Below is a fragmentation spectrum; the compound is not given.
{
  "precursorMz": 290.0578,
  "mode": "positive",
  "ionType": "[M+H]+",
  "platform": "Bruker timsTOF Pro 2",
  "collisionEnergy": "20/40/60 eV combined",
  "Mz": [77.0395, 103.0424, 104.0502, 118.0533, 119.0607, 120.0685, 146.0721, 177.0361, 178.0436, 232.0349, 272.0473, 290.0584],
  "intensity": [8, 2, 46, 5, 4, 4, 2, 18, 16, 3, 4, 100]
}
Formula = C11H10F3N3OS
Smiles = OC(CSc1nnc(-c2ccccc2)[nH]1)C(F)(F)F
